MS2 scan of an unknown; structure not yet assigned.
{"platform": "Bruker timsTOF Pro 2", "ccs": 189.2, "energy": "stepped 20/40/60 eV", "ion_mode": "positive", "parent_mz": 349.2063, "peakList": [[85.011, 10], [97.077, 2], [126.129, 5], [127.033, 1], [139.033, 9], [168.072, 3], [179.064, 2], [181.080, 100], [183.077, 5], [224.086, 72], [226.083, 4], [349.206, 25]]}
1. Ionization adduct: [M+H]+
2. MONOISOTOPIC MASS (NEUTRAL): 348.1984
3. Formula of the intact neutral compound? C18H28N4OS
4. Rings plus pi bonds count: 7
5. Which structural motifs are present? urea, pyrrolidine, thiazole
6. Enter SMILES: O=C(NCCc1csc(N2CCCC2)n1)N1CCC2(CCCC2)C1
7. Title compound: N-{2-[2-(pyrrolidin-1-yl)-1,3-thiazol-4-yl]ethyl}-2-azaspiro[4.4]nonane-2-carboxamide
